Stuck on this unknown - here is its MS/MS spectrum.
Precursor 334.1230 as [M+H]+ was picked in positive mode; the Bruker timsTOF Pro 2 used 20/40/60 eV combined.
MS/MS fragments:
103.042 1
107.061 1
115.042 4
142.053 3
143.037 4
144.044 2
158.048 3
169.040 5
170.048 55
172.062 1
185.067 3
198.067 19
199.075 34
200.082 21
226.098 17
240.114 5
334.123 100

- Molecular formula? C16H19N3O3S
- Inferred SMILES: CCS(=O)(=O)CC(C)N(C)c1ncnc2c1oc1ccccc12
